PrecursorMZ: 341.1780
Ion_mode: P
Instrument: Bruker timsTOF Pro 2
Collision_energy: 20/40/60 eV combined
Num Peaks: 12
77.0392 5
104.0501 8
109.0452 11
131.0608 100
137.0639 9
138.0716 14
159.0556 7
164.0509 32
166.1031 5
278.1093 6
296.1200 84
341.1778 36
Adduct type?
[M+H]+
Neutral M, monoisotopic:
340.1699
Precursor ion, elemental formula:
C19H22FN4O+
Main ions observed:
296.1200 C17H15FN3O+, 164.0509 C9H7FNO+, 131.0608 C8H7N2+
Suggest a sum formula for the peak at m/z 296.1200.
C17H15FN3O+
Identify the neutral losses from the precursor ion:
C2H7N (dimethylamine or ethylamine) to 296.1200
Identify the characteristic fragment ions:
109.0452 = fluorobenzyl
Anyone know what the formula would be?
C19H21FN4O
How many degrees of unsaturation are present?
11
Substructures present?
amide, tertiary amine, benzene ring, pyrazole, aryl fluoride
Tentative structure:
CN(C)Cc1ccc(CNC(=O)Cc2n[nH]c3ccccc23)cc1F
